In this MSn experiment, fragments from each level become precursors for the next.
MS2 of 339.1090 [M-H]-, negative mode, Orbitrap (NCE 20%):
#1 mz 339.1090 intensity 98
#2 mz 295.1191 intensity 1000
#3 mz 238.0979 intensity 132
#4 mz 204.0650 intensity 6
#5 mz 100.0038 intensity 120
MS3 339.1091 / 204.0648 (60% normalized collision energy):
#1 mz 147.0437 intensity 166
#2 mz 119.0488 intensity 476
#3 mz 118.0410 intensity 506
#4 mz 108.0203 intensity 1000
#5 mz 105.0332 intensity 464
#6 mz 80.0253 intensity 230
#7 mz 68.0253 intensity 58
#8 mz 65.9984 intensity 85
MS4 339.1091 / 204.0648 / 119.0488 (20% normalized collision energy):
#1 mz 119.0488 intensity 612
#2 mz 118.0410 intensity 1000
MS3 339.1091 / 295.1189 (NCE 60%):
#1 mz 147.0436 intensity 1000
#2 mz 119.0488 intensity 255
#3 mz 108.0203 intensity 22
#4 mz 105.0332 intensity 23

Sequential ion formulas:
C17H15N4O4-, minus C8H7O2 gives C9H8N4O2-, minus C3H3NO2 gives C6H5N3-
C17H15N4O4-, minus CO2 gives C16H15N4O2-
Formula: C17H16N4O4
Name: Enarodustat
Smiles: O=C(O)CNC(=O)c1c(=O)cc(CCc2ccccc2)n2[nH]cnc12
